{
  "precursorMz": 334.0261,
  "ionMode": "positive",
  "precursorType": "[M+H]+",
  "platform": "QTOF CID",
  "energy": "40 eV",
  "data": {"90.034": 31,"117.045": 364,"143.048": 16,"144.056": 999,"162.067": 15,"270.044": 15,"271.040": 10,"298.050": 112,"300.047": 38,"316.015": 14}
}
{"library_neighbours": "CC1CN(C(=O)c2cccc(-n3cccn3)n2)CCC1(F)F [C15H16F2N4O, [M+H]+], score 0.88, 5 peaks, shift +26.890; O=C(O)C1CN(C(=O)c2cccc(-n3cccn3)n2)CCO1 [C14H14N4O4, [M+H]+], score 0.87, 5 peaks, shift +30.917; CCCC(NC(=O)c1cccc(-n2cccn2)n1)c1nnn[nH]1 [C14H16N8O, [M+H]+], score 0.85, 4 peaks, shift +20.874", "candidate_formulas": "C7H8ClF4N7S (+0.5 ppm), C14H9Cl2N5O (+1.2 ppm), C12H5ClFN7O2 (+3.3 ppm), C11H12ClF4NO2S (-7.6 ppm); 94 CHNOPSFCl formulas within 10 ppm", "formula": "C14H9Cl2N5O", "fragments": "298.050 C14H9ClN5O+, 144.056 C8H6N3+, 90.034 C6H4N+", "smiles": "O=C(Nc1cncc(Cl)c1Cl)c1cccc(-n2cccn2)n1"}
